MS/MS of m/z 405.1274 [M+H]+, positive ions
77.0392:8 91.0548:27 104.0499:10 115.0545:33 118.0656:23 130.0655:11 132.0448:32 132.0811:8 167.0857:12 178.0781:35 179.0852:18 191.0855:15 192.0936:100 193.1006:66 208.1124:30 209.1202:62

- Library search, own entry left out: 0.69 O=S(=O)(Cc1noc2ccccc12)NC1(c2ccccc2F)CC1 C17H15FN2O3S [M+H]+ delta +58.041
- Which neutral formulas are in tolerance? C23H20N2O3S (+1.6 ppm), C20H19ClF2N4O (-3.5 ppm), C23H20F4S (-5.1 ppm), C17H18FN6O3P (+9.7 ppm); 189 CHNOPSFCl formulas within 10 ppm
- What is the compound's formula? C23H20N2O3S
- Note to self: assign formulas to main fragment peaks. 208.1124 C15H14N+; 192.0936 C15H12+; 178.0781 C14H10+; 132.0448 C8H6NO+; 115.0545 C9H7+
- List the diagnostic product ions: 91.0548 = benzyl/tropylium, 77.0392 = phenyl
- Proposed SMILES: O=S(=O)(Cc1noc2ccccc12)N1CCc2ccccc2C1c1ccccc1
- Instrument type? Bruker timsTOF Pro 2
- CE: 40 eV
- Collision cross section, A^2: 189.3
